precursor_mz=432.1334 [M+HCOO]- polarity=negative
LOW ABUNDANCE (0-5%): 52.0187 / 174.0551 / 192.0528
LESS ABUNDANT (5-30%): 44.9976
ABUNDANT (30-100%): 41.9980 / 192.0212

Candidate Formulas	C20H22ClN3O3 (+0.6 ppm), C18H27ClNO4P (-3.7 ppm), C18H18F5N3O (-4.7 ppm); 52 CHNOPSFCl formulas within 5 ppm
Formula	C20H22ClN3O3
Smiles	O=C(NC1CC(=O)N(c2ccc(Cl)cc2)C1)N(CCO)Cc1ccccc1
Instrument	Orbitrap ID-X
Collision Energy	NCE 60%
